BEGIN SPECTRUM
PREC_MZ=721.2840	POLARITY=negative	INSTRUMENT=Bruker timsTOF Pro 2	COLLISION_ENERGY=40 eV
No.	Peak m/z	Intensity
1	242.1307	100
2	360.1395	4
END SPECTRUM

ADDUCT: [2M-H]-
NEUTRAL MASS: 361.1460
FORMULA: C18H23N3O3S
FRAGMENTS: 242.1307 C14H16N3O-
GROUPS: amide, sulfone, benzene ring, pyrazole
SMILES: c1cc(C)cc(CCC(=O)Nc2cc(C)nn2C2CCS(=O)(=O)C2)c1
